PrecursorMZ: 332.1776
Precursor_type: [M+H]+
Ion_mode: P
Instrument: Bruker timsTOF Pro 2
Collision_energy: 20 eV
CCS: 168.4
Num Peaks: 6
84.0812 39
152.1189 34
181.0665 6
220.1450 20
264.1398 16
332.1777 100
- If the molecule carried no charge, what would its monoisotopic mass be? 331.1696
- formula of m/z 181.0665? C10H10FO2+
- What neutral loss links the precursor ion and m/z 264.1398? C3H4N2
- Chemical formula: C18H22FN3O2
- Assigned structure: O=C(CCCOc1ccccc1F)N1CCCC(n2cccn2)C1
